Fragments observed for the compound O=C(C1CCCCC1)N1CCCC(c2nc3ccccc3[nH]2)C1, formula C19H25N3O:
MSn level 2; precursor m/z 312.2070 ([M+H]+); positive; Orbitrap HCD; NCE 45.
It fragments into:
```text
202.134: 100 = C12H16N3+
83.085: 60 = C6H11+
185.107: 29 = C12H13N2+
312.207: 18 = C19H26N3O+
145.076: 16 = C9H9N2+
55.054: 15 = C4H7+
173.107: 11 = C11H13N2+
294.197: 9 = C19H24N3+
133.076: 7 = C8H9N2+
84.081: 3 = C5H10N+
171.092: 2 = C11H11N2+
```
